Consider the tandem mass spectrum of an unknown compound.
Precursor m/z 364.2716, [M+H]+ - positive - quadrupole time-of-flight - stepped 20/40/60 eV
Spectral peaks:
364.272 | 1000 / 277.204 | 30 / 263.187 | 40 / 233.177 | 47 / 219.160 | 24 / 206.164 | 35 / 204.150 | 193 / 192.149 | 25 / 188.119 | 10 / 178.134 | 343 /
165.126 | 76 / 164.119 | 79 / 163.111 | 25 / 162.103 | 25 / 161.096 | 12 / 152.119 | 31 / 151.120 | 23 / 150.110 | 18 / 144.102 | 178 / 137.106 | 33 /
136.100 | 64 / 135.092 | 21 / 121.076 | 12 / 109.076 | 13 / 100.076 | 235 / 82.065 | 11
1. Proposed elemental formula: C19H33N5O2
2. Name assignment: 1-{4-[6-methyl-2-(propan-2-yl)pyrimidin-4-yl]piperazin-1-yl}-3-(morpholin-4-yl)propan-2-ol
3. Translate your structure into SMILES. Cc1cc(N2CCN(CC(O)CN3CCOCC3)CC2)nc(C(C)C)n1
